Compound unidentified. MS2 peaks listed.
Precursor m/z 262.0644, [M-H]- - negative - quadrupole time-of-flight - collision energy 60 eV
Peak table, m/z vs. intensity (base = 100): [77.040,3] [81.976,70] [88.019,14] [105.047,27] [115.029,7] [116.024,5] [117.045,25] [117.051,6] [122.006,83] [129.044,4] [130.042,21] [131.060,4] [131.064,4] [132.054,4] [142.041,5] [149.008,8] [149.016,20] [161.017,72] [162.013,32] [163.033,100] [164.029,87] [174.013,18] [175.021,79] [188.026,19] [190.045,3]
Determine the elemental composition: C12H13N3O2S. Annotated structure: Cc1cc2c(N3CCCC3C(=O)O)ncnc2s1.
